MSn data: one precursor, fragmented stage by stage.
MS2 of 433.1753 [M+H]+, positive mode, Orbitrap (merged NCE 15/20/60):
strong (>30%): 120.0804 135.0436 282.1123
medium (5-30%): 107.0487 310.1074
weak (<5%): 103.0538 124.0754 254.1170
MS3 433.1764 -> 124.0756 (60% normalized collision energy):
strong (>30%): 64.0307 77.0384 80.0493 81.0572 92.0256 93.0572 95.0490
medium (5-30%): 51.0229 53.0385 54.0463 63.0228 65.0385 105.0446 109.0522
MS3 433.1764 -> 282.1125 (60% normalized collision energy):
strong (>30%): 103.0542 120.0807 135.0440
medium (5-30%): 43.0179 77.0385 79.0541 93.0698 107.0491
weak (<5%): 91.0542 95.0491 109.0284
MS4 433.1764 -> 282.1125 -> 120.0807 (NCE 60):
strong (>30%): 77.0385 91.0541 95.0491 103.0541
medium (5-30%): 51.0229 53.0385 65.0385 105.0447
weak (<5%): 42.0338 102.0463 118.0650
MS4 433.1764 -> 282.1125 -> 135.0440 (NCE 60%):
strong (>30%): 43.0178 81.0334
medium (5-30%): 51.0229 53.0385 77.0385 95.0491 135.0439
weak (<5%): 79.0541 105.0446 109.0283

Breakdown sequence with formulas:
C25H25N2O5+ -(C18H15NO4)-> C7H10NO+
C25H25N2O5+ -(C8H9NO2)-> C17H16NO3+ -(C9H6O3)-> C8H10N+
C25H25N2O5+ -(C8H9NO2)-> C17H16NO3+ -(C9H9NO)-> C8H7O2+
formula: C25H24N2O5
smiles: COc1cccc(NC(=O)C(Cc2ccccc2)NC(=O)C2COc3ccccc3O2)c1
name: EiM08-08788
